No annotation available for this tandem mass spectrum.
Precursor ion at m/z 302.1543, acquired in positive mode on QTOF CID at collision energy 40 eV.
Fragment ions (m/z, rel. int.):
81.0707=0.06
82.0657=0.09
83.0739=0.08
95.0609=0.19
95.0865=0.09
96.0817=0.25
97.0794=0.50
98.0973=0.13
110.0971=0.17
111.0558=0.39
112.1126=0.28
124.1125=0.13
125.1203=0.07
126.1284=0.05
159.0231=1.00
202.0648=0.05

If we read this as [M+H]+, the neutral should be 302.1543 - 1.0073 = 301.1470 Da.
Elemental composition C13H23N3O3S (+3.4 ppm, RDBE 4), picked from 27 formulas within 10 ppm.
Consistent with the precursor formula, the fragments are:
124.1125 C8H14N+, loss of C5H10N2O3S
112.1126 C7H14N+, loss of C6H10N2O3S
110.0971 C7H12N+, loss of C6H12N2O3S
98.0973 C6H12N+, loss of C7H12N2O3S
96.0817 C6H10N+, loss of C7H14N2O3S
95.0865 C7H11+, loss of C6H13N3O3S
95.0609 C5H7N2+, loss of C8H17NO3S
83.0739 C5H9N+, loss of C8H15N2O3S
82.0657 C5H8N+, loss of C8H16N2O3S
Annotated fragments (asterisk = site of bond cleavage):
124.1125 *CCC1CCCN(*)CC1
112.1126 *CC1CCCN(*)CC1
110.0971 *CC1CCCN(*)CC1
98.0973 *C1CCCN(*)CC1
Hence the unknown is Cc1cnn(C)c1S(=O)(=O)N1CCCC(CCO)CC1, corresponding to C13H23N3O3S.
